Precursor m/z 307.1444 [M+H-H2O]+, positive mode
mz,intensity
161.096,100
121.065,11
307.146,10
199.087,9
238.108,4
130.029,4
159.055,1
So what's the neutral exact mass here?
324.1474
Candidate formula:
C19H20N2O3
SMILES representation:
COc1ccc(CC(C)(O)CNC(=O)c2cccc(C#N)c2)cc1
Instrument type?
Orbitrap ID-X
CE:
NCE 15%
